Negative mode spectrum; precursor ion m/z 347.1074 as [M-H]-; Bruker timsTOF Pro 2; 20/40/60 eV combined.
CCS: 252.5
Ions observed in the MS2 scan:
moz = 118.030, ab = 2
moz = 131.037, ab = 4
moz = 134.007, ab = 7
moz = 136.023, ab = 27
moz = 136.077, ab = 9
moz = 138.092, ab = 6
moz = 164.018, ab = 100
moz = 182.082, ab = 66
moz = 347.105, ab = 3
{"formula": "C17H20N2O4S", "groups": "carboxylic acid, amide, lactam, thioether, benzene ring, piperidine", "smiles": "O=C(O)C1CCCCN1C(=O)CCN1C(=O)CSc2ccccc21", "name": "1-[3-(3-oxo-3,4-dihydro-2H-1,4-benzothiazin-4-yl)propanoyl]piperidine-2-carboxylic acid"}
